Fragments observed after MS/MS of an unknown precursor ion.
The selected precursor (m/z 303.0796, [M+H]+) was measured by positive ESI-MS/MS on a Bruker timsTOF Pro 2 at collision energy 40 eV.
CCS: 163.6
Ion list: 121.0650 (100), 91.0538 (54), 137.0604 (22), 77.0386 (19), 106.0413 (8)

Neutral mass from [M+H]+: 303.0796 - 1.0073 = 302.0723 Da.
Searched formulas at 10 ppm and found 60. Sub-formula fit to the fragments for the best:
C15H14N2O3S -0.6 ppm, 100%
C17H15ClO3 +4.5 ppm, 100%
C16H15O4P +5.1 ppm, 100%
Peak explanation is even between C15H14N2O3S and C17H15ClO3. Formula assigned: C15H14N2O3S (-0.6 ppm, RDBE 10).
Fragment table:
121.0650 C8H9O+, loss of C7H6N2O2S
106.0413 C7H6O+, loss of C8H9N2O2S
91.0538 C7H7+, loss of C8H8N2O3S
77.0386 C6H5+, loss of C9H10N2O3S; phenyl
For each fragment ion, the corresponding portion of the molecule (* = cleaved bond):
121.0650 *c1ccc(OC)cc1C
91.0538 *c1ccc(*)c(C)c1
We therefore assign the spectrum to c1c(OC)ccc(S(=O)(=O)n2cnc3ccccc32)c1C, a compound of formula C15H14N2O3S.
